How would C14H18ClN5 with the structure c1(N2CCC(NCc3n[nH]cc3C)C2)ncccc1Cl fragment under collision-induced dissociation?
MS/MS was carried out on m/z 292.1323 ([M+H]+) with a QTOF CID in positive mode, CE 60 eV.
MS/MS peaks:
#m/z;Relative;Ion
111.995;100.0;C5H3ClN+
95.061;87.1;C5H7N2+
153.022;44.0;C7H6ClN2+
141.022;28.6;C6H6ClN2+
166.029;28.2;C8H7ClN2+
165.022;16.9;C8H6ClN2+
181.052;15.6;C9H10ClN2+
76.019;15.3;C5H2N+
145.076;8.0;C9H9N2+
164.026;7.8;C9H7ClN+
131.060;7.7;C8H7N2+
139.007;6.4;C6H4ClN2+
129.022;6.3;C5H6ClN2+
117.057;6.1;C8H7N+
78.034;5.8;C5H4N+
CCS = 167.1
